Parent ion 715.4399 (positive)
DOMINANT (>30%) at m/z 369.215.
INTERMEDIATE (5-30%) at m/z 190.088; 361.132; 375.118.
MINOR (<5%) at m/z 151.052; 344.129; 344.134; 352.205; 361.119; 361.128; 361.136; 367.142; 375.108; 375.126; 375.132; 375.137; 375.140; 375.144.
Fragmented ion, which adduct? [2M+Na]+. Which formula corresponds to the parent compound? C20H30N2O3. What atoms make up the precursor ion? C40H60N4NaO6+. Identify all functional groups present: amide, alcohol, piperazine. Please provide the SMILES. O=C(N1CCN(C(=O)C23CC4CC(CC(C4)C2)C3)CC1)C1(O)CCC1. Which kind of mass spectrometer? Bruker timsTOF Pro 2. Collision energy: 20/40/60 eV combined. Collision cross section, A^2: 259.4.
